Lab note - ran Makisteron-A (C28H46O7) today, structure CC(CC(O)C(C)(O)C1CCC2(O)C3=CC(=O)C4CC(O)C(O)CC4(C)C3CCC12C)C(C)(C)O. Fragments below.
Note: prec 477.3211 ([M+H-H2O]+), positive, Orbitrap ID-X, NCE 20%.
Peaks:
mass=95.0853;height=4
mass=113.0958;height=14
mass=139.1119;height=5
mass=141.1271;height=7
mass=157.1220;height=16
mass=283.1693;height=7
mass=299.1650;height=10
mass=301.1803;height=100
mass=303.1960;height=12
mass=329.2112;height=9
mass=353.2114;height=7
mass=357.2052;height=4
mass=423.2894;height=13
mass=441.3012;height=28
mass=459.3106;height=7
mass=477.3226;height=7
